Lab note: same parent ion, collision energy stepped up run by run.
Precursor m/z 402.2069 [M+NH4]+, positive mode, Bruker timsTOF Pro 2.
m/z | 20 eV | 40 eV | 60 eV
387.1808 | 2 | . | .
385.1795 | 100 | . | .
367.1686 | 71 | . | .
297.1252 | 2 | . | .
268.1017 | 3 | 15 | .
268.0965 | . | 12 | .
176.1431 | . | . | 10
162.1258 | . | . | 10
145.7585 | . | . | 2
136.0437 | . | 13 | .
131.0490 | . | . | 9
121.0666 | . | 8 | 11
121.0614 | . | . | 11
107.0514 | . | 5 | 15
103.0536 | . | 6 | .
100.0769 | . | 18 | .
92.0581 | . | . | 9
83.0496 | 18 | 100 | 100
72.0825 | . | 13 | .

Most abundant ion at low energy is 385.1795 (C18H29N2O5S+); at high energy it is 83.0496 (C5H7O+).
Exercise: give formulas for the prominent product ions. 385.1795 C18H29N2O5S+; 367.1686 C18H27N2O4S+; 268.1017 C13H18NO3S+; 136.0437 C4H10NO2S+; 100.0769 C5H10NO+; 83.0496 C5H7O+; 72.0825 C4H10N+
Candidate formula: C18H28N2O5S
Enter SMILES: CCN(CC)S(=O)(=O)c1ccc(CCC(=O)NCC2(O)CCOC2)cc1
